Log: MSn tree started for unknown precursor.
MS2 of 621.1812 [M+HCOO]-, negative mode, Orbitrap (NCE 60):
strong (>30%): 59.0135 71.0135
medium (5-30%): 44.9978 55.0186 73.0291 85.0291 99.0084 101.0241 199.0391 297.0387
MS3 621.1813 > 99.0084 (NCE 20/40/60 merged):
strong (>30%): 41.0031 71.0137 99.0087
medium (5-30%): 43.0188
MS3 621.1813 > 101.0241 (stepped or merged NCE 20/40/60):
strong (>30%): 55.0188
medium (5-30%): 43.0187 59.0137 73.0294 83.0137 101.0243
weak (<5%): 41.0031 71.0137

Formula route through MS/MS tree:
C29H33O15- -(C25H30O12)-> C4H3O3-
C29H33O15- -(C25H28O12)-> C4H5O3-
{"formula": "C28H32O13", "np_class": "Shikimates and Phenylpropanoids; Lignans", "smiles": "COc1cc(C2c3cc4c(cc3C(OC3OC(CO)C(O)C(O)C3O)C3COC(=O)C23)OCO4)cc(OC)c1OC", "name": "Podophyllotoxin 4-O-glucoside", "reported_from": "Sinopodophyllum hexandrum, Linum flavum, Linum catharticum, among others"}
